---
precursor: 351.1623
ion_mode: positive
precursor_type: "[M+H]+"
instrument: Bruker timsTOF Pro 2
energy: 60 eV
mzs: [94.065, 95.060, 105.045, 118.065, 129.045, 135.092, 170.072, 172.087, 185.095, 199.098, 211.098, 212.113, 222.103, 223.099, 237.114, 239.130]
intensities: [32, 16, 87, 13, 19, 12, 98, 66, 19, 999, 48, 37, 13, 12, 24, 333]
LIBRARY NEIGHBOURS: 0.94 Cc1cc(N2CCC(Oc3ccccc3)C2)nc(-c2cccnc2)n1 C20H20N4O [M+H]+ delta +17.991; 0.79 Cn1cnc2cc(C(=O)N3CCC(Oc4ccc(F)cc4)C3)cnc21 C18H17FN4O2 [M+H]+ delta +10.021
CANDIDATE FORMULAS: C9H24F2N6O4S (+0.7 ppm), C14H27ClN4O2S (+2.0 ppm), C20H19FN4O (+2.1 ppm), C12H20F6N4O (+2.6 ppm), C15H26O9 (-7.6 ppm); 63 CHNOPSFCl formulas within 10 ppm
FORMULA: C20H19FN4O
PRECURSOR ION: C20H20FN4O+
SMILES: Cc1cc(N2CCC(Oc3cccc(F)c3)C2)nc(-c2cccnc2)n1
